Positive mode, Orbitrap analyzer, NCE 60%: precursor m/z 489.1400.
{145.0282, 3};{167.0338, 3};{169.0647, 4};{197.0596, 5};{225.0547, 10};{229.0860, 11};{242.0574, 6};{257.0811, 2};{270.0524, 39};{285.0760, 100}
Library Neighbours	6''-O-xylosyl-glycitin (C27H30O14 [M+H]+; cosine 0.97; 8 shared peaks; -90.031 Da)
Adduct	[M+H]+
Neutral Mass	488.1319
Formula	C24H24O11
Np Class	Shikimates and Phenylpropanoids > Isoflavonoids > Isoflavones
Name	6''-O-ACETYLGLYCITIN
Smiles	COc1cc2c(=O)c(-c3ccc(O)cc3)coc2cc1OC1OC(COC(C)=O)C(O)C(O)C1O
Main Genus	Glycine
